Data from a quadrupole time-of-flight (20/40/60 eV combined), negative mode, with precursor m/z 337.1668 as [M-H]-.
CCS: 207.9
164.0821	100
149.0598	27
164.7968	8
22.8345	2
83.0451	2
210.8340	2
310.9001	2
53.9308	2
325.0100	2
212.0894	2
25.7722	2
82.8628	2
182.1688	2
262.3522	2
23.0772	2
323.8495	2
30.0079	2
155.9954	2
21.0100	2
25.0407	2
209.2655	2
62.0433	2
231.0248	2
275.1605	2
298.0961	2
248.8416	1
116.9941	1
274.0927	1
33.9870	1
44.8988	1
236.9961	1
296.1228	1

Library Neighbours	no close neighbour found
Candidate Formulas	C19H22N4O2 (-0.6 ppm), C11H24ClFN8O (-1.4 ppm), C15H18N10 (+7.4 ppm); 36 CHNOPSFCl formulas within 10 ppm
Formula	C19H22N4O2
Fragments	164.0821 C8H10N3O-
Smiles	CN(C)C(=O)c1cc(NC(=O)NCc2ccc(C3CC3)cc2)ccn1
